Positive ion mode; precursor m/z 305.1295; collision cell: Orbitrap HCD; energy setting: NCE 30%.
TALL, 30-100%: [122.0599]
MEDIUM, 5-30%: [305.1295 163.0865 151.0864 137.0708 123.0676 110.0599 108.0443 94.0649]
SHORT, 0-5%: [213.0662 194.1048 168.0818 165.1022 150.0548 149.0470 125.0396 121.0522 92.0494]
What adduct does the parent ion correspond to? [M+H]+. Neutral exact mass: 304.1223. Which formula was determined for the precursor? C16H18FN2O3+. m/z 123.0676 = C7H9NO+. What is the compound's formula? C16H17FN2O3. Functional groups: amide, methoxy, benzene ring, pyridine, aryl fluoride. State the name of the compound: 2-(4-FLUOROPHENOXY)-N-[(2-METHOXYPYRIDIN-3-YL)METHYL]-N-METHYLACETAMIDE. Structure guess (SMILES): COc1ncccc1CN(C)C(=O)COc1ccc(F)cc1.
